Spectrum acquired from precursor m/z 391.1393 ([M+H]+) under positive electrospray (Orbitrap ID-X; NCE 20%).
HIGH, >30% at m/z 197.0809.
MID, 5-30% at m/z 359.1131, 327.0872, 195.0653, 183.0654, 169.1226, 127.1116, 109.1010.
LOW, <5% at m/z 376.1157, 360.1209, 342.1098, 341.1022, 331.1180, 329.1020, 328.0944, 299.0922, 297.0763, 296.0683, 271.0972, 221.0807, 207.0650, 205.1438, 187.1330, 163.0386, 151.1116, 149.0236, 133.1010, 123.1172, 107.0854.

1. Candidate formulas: C20H22O8 (+1.4 ppm), C13H23Cl2F3N6 (+1.8 ppm), C11H19ClF4N8O (+3.5 ppm); 72 CHNOPSFCl formulas within 5 ppm
2. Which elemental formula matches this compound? C20H22O8
3. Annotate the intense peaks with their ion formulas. 359.1131 C19H19O7+, 197.0809 C10H13O4+, 195.0653 C10H11O4+, 183.0654 C9H11O4+, 169.1226 C10H17O2+
